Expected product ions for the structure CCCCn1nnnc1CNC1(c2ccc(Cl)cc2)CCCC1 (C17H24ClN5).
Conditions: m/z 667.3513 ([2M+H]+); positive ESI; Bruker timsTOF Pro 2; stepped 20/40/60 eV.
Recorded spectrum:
**medium** 100.0622 [C2H6N5+],127.0980 [C5H11N4+],179.0632 [C11H12Cl+]
**tall** 156.1251 [C6H14N5+]
